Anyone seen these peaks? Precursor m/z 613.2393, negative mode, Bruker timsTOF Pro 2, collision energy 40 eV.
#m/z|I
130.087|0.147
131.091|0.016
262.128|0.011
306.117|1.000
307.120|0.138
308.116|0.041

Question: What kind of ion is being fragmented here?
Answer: [2M-H]-
Question: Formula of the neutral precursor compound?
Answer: C16H21NO3S
Question: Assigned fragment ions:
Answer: 306.117 C16H20NO3S-, 130.087 C6H12NO2-
Question: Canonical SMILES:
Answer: CCC(CCC(=O)O)NC(=O)C1CCSc2ccccc21
